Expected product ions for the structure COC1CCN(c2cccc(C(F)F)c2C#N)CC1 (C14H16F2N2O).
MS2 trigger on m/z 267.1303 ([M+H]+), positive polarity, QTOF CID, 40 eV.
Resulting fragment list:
+++ (> 30 %)	181.0582 [C9H7F2N2+],161.0522
++ (5–30 %)	141.0463,134.0412,107.0300,159.0364,167.0744,195.0929,179.0425 [C9H5F2N2+],207.0750 [C11H9F2N2+],168.0783,193.0656,194.0770 [C11H10F2N+],218.0785 [C13H10F2N+],235.1052 [C13H13F2N2+]
+ (≤ 5 %)	114.0346
